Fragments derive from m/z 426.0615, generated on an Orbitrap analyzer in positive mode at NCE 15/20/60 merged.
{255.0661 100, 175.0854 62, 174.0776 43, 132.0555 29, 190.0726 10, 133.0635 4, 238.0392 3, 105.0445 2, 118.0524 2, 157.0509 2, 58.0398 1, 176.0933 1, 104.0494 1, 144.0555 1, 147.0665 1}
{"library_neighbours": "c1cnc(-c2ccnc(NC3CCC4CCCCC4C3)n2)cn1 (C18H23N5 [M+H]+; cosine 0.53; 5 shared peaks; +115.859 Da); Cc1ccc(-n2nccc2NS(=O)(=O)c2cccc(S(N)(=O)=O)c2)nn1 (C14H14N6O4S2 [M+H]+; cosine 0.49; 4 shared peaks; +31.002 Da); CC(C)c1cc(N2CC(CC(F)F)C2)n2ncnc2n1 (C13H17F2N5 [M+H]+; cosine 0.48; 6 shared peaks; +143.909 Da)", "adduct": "[M+H]+", "formula": "C15H13F2N7O2S2", "class": "Benzene and substituted derivatives / Benzenesulfonamides", "smiles": "Nc1nc(Nc2ccc(S(N)(=O)=O)cc2)nn1C(=S)Nc1c(F)cccc1F", "name": "Cdk1/2 Inhibitor III"}
